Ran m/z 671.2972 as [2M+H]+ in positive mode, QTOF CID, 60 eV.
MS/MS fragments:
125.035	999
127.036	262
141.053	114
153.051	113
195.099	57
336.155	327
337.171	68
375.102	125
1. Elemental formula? C17H19F2N3O2
2. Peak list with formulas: 153.051 C9H7F2+
3. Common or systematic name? N-{[1-(2,6-difluorophenyl)cyclopentyl]methyl}-5-hydroxy-1-methyl-1H-pyrazole-3-carboxamide
4. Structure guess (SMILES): Cn1nc(C(=O)NCC2(c3c(F)cccc3F)CCCC2)cc1O
